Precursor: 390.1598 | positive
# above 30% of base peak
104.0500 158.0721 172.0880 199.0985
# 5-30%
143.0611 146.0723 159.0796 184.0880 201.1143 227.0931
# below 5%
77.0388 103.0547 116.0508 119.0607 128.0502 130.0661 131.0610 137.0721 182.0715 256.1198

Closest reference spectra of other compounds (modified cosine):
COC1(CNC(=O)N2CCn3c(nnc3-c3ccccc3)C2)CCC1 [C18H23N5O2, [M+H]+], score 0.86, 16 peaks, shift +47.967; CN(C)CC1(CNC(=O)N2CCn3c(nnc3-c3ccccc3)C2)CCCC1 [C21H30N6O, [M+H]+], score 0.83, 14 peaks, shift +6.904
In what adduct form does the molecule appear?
[M+H]+
Mass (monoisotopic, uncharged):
389.1522
Formula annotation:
C18H23N5O3S
Identify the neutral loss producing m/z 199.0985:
C7H13NO3S
Any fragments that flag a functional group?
77.0388 = phenyl
Functional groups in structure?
sulfone; urea; benzene ring
Can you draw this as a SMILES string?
CS(=O)(=O)CC1(CNC(=O)N2CCn3c(nnc3-c3ccccc3)C2)CC1
MS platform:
Bruker timsTOF Pro 2
Energy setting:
60 eV
Collision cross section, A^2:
184.4
